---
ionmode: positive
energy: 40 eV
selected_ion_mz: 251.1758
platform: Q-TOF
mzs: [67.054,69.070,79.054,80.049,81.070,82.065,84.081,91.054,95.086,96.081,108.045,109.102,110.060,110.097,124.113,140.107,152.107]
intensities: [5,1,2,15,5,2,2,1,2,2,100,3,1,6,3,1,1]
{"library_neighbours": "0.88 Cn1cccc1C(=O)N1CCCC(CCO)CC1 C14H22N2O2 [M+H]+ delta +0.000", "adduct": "[M+H]+", "candidate_formulas": "C14H22N2O2 (+1.6 ppm), C12H27O3P (-5.0 ppm), C13H27ClO2 (-5.7 ppm), C7H19FN8O (+7.7 ppm); 7 CHNOPSFCl formulas within 10 ppm", "formula": "C14H22N2O2", "fragments": "110.097 C7H12N+; 108.045 C6H6NO+; 81.070 C6H9+; 80.049 C5H6N+; 67.054 C5H7+", "smiles": "C1(C(C)CO)CCN(C(=O)c2cccn2C)CC1"}
